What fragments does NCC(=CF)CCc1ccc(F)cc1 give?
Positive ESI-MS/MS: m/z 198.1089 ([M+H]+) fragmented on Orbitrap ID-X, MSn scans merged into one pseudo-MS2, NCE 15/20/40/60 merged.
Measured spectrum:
# STRONG
146.052 [C10H7F+] 161.076 [C11H10F+] 181.082 [C11H11F2+]
# MEDIUM
96.037 [C6H5F+] 109.045 [C7H6F+] 115.054 120.037 126.046 [C10H6+] 133.045 135.060
# WEAK
74.015 [C6H2+] 125.038 [C10H5+] 145.045 [C10H6F+] 159.060 198.109 [C11H14F2N+]
